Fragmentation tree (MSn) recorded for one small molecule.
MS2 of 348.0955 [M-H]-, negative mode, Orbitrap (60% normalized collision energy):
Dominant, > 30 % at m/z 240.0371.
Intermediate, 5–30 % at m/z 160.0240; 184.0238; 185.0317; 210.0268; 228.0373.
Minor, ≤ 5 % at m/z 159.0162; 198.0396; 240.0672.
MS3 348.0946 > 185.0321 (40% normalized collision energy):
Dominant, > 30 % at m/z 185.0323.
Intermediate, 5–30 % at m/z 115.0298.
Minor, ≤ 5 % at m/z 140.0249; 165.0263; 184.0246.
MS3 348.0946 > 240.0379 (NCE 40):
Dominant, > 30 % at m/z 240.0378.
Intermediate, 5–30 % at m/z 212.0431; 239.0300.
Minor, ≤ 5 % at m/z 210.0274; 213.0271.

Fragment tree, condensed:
C17H13F3N3O2- -(C9H9NO2)-> C8H4F3N2-
{"formula": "C17H14F3N3O2", "smiles": "O=C(NCCc1ccc(O)cc1)c1ccc2nc(C(F)(F)F)[nH]c2c1"}
